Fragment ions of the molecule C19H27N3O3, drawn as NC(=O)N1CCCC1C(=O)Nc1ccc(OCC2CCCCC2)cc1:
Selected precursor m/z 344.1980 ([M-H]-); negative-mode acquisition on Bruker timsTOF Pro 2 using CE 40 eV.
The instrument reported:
+++ [>30%] | 134.024	204.091
++ [5-30%] | 301.194	107.038
+ [<5%] | 139.051
CCS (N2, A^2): 200.2
